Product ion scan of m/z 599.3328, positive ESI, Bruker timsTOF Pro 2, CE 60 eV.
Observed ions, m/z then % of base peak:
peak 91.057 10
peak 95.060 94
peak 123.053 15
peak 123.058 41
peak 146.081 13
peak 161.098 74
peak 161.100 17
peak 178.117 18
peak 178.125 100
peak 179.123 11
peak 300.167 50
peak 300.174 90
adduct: [2M+H]+
neutral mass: 299.1634
formula: C17H21N3O2
smiles: COc1ccccc1C1CCN(C(=O)Cc2cnn(C)c2)C1
